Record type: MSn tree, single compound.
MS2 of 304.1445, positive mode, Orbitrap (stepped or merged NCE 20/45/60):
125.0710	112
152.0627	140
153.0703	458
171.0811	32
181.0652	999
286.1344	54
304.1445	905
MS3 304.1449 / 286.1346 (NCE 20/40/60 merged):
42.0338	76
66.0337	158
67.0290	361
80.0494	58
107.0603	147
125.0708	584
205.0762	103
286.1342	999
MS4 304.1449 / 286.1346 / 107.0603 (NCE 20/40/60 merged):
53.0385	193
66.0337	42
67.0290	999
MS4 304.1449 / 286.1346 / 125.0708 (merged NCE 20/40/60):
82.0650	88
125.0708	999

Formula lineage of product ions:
C19H18N3O+, minus H2O gives C19H16N3+, minus C13H9N gives C6H7N2+
So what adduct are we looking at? [M+H]+
Molecular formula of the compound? C19H17N3O
Structure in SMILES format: Cc1cc(C)nc(NC(=O)c2ccc(-c3ccccc3)cc2)n1
